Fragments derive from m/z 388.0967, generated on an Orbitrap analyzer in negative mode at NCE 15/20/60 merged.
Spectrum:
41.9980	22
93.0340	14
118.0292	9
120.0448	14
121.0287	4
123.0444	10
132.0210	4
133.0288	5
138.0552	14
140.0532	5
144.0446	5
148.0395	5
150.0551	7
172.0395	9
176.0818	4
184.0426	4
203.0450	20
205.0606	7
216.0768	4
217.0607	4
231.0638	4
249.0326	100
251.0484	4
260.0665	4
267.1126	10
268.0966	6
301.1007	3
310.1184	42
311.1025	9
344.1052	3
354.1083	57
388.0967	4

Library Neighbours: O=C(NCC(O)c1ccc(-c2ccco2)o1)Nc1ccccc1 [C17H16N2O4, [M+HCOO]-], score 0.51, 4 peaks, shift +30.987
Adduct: [M-H]-
Formula: C18H19N3O5S
Precursor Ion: C18H18N3O5S-
Fragments: 354.1083 C18H16N3O5-, 310.1184 C17H16N3O3-, 249.0326 C11H9N2O3S-, 203.0450 C10H7N2O3-, 138.0552 C7H8NO2-, 120.0448 C7H6NO-, 93.0340 C6H5O-, 41.9980 CNO-
Class: Beta lactams
Smiles: CC=CC1=C(C(=O)O)N2C(=O)C(NC(=O)C(N)c3ccc(O)cc3)C2SC1
Name: Cefprozil
